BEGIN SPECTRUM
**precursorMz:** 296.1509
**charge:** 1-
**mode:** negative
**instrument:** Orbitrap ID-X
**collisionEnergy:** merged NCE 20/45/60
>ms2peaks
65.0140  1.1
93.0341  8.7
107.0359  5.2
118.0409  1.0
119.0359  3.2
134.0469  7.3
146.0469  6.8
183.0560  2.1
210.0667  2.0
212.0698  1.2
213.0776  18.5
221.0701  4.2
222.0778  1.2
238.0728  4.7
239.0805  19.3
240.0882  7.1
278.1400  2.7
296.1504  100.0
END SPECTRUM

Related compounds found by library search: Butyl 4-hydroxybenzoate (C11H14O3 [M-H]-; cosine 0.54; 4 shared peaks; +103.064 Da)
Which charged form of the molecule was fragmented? [M-H]-
Q: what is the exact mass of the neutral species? 297.1590
Formula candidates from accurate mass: C8H23N7O3S (-0.4 ppm), C16H19N5O (-2.6 ppm), C8H21ClFN9 (-3.6 ppm); 10 CHNOPSFCl formulas within 5 ppm
What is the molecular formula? C16H19N5O
Interpret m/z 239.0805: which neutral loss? C4H9
Functional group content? phenol; benzene ring; pyrazole; pyrimidine
Annotation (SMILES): CC(C)(C)n1nc(Cc2ccccc2O)c2c(N)ncnc21
Annotated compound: 2OH-BNPP1
